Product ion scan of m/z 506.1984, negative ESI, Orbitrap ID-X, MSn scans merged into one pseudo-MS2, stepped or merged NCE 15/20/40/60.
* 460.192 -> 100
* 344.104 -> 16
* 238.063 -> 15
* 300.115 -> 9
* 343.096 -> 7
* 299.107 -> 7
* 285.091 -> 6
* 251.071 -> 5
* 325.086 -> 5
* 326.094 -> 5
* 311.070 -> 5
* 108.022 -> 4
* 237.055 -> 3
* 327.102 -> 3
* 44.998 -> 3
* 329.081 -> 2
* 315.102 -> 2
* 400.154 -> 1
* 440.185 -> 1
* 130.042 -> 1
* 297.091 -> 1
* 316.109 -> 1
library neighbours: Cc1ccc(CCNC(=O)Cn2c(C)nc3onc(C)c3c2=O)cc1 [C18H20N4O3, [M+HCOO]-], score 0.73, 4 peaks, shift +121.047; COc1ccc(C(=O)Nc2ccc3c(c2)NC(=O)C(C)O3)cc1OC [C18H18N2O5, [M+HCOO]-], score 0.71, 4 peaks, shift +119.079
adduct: [M+HCOO]-
neutral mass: 461.2002
formula: C28H28FNO4
groups: phenol; tertiary amine; benzene ring
smiles: CC1=C(c2cccc(O)c2)C(c2ccc(OCCN3CC(CF)C3)cc2)Oc2ccc(O)cc21
